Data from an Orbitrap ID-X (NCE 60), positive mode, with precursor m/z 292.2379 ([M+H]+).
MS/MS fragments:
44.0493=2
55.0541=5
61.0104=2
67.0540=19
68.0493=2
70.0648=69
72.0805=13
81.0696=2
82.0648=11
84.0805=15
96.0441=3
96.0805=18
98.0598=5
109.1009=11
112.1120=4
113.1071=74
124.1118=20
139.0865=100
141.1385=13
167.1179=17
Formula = C17H29N3O
Smiles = O=C(NCC12CCC(CC1)C2)N1CCC(N2CCCC2)C1
